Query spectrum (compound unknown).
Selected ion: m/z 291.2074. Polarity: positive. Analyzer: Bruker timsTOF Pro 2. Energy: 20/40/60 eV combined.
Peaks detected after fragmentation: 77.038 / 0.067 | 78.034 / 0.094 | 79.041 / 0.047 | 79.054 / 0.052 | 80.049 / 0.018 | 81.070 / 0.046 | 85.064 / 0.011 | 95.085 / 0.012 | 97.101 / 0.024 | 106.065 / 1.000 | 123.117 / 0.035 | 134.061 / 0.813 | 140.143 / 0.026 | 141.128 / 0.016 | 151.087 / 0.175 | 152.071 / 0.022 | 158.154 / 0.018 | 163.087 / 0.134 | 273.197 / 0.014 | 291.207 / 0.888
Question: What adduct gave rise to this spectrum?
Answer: [M+H]+
Question: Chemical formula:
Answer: C17H26N2O2
Question: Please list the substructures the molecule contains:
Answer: amide, pyridine
Question: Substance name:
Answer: N-{[(2S,3R)-2-tert-butyloxolan-3-yl]methyl}-2-(pyridin-3-yl)propanamide
Question: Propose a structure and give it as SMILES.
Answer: CC(C)(C)C1OCCC1CNC(=O)C(C)c1cccnc1
